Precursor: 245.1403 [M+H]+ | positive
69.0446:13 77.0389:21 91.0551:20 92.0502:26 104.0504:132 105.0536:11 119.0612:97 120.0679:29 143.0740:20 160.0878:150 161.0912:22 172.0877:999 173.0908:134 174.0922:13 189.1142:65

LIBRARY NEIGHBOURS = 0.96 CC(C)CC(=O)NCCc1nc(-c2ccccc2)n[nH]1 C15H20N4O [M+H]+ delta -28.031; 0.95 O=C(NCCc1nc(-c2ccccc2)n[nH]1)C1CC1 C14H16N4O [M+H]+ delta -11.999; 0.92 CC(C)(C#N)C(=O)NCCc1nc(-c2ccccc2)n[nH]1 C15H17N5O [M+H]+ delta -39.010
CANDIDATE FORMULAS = C13H16N4O (+2.5 ppm), C13H24S2 (+4.4 ppm), C12H21ClN2O (-5.0 ppm), C7H18F2N4O3 (-6.9 ppm); 9 CHNOPSFCl formulas within 10 ppm
FORMULA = C13H16N4O
PRECURSOR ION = C13H17N4O+
GROUPS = amide, benzene ring
SMILES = CCC(=O)NCCc1nc(-c2ccccc2)n[nH]1
INSTRUMENT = Bruker timsTOF Pro 2
COLLISION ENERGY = 40 eV
CCS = 155.7
